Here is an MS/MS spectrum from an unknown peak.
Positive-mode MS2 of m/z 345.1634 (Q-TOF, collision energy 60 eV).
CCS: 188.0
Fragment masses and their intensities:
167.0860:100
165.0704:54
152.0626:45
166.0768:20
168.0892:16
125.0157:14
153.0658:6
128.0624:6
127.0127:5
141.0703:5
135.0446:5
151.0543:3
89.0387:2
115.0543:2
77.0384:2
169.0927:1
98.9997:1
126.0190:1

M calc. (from [M+H]+): 345.1634 - 1.0073 = 344.1561 Da
Neutral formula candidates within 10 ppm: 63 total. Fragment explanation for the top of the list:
C19H24N2O2S +0.8 ppm, 98%
C21H25ClO2 +5.3 ppm, 92%
C12H21FN8OS +5.3 ppm, 97%
C20H25O3P +5.8 ppm, 97%
Fragment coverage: C19H24N2O2S equals C20H25O3P. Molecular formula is C19H24N2O2S (+0.8 ppm, RDBE 9).
Fragment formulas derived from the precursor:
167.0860 C13H11+, loss of C6H14N2O2S
165.0704 C13H9+, loss of C6H16N2O2S
152.0626 C12H8+, loss of C7H17N2O2S
128.0624 C10H8+, loss of C9H17N2O2S
125.0157 C5H5N2S+, loss of C14H20O2
Proposed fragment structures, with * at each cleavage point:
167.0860 *Cc1ccc(-c2ccccc2)cc1
165.0704 *Cc1ccc(-c2ccccc2)cc1
152.0626 *c1ccc(-c2ccccc2)cc1
Identified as CS(=O)(=O)NC1CCN(Cc2ccc(-c3ccccc3)cc2)CC1 (molecular formula C19H24N2O2S).
